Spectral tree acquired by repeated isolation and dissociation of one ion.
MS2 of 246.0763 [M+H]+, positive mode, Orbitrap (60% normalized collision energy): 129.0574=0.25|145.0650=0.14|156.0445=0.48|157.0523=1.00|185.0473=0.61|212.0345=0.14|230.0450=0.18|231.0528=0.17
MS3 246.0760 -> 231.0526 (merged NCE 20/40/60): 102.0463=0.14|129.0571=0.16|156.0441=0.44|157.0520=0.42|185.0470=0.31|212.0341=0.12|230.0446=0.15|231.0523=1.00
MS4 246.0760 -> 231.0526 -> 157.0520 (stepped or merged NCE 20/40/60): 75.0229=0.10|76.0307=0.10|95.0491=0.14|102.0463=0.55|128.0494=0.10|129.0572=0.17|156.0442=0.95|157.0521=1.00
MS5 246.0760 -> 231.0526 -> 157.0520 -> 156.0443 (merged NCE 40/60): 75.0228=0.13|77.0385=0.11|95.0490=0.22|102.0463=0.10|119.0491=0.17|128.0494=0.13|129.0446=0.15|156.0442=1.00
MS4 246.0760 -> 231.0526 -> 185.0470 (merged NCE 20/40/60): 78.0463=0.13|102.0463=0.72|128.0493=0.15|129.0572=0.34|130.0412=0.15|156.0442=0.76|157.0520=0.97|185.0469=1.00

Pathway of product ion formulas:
C13H12NO4+ -(CH3)-> C12H9NO4+ -(C2H2O3)-> C10H7NO+ -(H)-> C10H6NO+
C13H12NO4+ -(CH3)-> C12H9NO4+ -(CH2O2)-> C11H7NO2+
Neutral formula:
C13H11NO4
SMILES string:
O(C)c1ccccc1-c1ccc(C(=O)O)c(=O)[nH]1
